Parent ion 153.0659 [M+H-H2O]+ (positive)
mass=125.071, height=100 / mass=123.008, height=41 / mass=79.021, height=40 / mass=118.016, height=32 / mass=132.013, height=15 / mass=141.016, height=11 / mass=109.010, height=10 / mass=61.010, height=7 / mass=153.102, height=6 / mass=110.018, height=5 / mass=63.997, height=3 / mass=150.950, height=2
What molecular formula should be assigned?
C7H10N2O3
Instrument:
Orbitrap ID-X
Collision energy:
NCE 20
